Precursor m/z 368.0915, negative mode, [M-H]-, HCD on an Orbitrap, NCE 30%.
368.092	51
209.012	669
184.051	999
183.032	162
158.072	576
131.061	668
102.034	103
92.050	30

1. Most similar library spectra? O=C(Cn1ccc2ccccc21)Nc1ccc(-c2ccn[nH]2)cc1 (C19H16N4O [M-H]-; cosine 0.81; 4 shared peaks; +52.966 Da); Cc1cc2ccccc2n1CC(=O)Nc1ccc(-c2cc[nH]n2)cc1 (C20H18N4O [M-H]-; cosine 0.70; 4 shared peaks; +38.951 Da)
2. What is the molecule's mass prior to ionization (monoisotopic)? 369.0993
3. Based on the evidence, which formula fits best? C18H16ClN5O2
4. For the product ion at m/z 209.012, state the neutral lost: C9H9N3
5. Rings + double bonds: 13
6. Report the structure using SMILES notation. CC(=O)Nc1cc(NC(=O)Cc2cnn(-c3ccccc3)n2)ccc1Cl
